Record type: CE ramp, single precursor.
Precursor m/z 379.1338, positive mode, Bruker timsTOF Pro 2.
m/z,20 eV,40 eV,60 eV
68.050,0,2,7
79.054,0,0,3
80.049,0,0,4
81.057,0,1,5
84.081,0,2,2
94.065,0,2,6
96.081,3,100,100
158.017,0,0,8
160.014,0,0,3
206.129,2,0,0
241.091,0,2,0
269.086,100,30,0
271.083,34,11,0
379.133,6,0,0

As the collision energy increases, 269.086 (C13H15ClFN2O+) gives way to 96.081 (C6H10N+) as the dominant ion.
{"adduct": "[M+H]+", "formula": "C18H20ClFN4O2", "smiles": "O=C(CN1CCCCC1c1noc(C2CC2)n1)Nc1cc(Cl)ccc1F"}
